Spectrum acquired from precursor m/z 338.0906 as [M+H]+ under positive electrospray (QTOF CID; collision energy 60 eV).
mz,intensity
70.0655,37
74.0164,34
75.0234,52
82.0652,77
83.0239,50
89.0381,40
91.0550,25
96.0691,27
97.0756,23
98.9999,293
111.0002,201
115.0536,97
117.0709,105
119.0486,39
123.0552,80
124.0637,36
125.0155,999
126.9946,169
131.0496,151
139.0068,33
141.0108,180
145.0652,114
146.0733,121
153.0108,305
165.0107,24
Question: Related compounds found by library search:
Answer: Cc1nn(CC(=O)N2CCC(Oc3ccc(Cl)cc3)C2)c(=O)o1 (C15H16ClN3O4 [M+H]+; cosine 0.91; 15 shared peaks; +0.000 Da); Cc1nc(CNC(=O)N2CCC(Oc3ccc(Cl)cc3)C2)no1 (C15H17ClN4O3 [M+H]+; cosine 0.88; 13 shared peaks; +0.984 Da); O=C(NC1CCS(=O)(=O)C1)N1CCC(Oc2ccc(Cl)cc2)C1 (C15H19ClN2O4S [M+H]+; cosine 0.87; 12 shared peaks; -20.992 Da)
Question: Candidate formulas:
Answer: C15H16ClN3O4 (+1.2 ppm), C10H16ClF4N3O3 (+5.0 ppm), C8H12F5N5O4 (+7.1 ppm); 84 CHNOPSFCl formulas within 10 ppm
Question: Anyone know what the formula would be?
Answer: C15H16ClN3O4
Question: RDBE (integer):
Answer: 9
Question: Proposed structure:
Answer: C1CC(Oc2cccc(Cl)c2)CN1C(=O)Cn1nc(C)oc1=O
